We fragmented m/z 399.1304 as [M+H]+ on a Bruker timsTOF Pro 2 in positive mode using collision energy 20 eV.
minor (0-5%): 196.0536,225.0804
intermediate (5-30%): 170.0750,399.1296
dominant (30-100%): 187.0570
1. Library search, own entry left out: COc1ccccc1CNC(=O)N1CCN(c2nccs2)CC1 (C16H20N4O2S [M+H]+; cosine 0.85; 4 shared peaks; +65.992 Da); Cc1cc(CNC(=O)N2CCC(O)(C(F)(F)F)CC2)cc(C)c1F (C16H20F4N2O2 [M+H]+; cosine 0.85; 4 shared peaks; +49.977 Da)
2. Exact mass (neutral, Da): 398.1224
3. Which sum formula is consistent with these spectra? C17H20F2N4O3S
4. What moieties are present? methoxy; urea; benzene ring; piperazine; thiazole
5. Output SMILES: COc1ccc(CNC(=O)N2CCN(c3nccs3)CC2)c(OC(F)F)c1
6. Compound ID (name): N-{[2-(difluoromethoxy)-4-methoxyphenyl]methyl}-4-(1,3-thiazol-2-yl)piperazine-1-carboxamide
